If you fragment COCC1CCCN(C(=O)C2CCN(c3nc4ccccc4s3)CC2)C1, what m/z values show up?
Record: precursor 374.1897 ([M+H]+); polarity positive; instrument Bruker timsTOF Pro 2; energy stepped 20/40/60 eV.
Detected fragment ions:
374.1916 100 C20H28N3O2S+
245.0750 27 C13H13N2OS+
224.1650 3 C13H22NO2+
217.0803 31 C12H13N2S+
216.0718 2 C12H12N2S+
189.0490 11 C10H9N2S+
163.0332 43 C8H7N2S+
136.0223 4 C7H6NS+
130.1234 4 C7H16NO+
